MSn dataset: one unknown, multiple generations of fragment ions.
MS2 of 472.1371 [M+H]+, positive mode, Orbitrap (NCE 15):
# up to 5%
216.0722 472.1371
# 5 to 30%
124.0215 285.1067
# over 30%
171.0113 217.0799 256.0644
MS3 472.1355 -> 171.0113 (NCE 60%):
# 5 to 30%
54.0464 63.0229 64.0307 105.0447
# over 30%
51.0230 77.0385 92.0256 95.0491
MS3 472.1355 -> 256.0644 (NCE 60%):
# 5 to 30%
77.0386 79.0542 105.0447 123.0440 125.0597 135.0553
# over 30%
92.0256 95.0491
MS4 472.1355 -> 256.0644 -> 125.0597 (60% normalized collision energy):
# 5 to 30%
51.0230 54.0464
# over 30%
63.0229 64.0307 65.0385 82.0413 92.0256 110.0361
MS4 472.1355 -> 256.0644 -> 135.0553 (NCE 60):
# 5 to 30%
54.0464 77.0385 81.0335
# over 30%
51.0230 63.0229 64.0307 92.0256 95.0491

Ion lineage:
C23H26N3O4S2+ -(C16H19N3OS)-> C7H7O3S+
C23H26N3O4S2+ -(C12H12N2S)-> C11H14NO4S+
Neutral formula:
C23H25N3O4S2
Proposed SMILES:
COc1ccc(S(=O)(=O)NCCCC(=O)Nc2ccc(Sc3ccc(N)cc3)cc2)cc1
Name:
BI-6C9
